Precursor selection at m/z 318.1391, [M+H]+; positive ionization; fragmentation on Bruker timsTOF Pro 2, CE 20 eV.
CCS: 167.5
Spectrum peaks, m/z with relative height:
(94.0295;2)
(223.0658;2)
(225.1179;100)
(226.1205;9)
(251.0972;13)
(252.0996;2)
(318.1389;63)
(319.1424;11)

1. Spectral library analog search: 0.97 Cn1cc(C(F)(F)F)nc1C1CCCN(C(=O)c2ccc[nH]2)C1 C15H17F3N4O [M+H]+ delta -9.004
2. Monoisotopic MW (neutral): 317.1310
3. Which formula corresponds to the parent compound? C15H19N5OS
4. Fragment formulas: 251.0972 C11H15N4OS+; 225.1179 C10H17N4S+
5. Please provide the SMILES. O=C(c1ccc[nH]1)N1CCCN(c2nc(C3CC3)ns2)CC1
